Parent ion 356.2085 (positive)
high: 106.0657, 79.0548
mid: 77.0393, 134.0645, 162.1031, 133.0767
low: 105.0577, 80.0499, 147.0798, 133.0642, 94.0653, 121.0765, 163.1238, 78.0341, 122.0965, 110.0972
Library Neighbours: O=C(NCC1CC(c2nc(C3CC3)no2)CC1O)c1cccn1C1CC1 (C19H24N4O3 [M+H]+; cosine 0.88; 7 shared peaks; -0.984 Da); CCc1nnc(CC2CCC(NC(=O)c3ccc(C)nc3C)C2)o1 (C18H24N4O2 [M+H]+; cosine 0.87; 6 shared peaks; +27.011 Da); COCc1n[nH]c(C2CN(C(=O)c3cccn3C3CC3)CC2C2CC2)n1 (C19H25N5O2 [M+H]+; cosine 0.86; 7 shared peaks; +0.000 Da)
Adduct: [M+H]+
Candidate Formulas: C19H25N5O2 (+1.1 ppm), C13H31Cl2N7 (-1.6 ppm), C12H30FN7S2 (+6.8 ppm), C16H29N5O2S (-8.4 ppm); 33 CHNOPSFCl formulas within 10 ppm
Formula: C19H25N5O2
Smiles: COCc1n[nH]c(C2CN(C(=O)c3cc[nH]c3C3CC3)CC2C2CC2)n1
Instrument: Bruker timsTOF Pro 2
Collision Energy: 60 eV
Ccs: 189.3
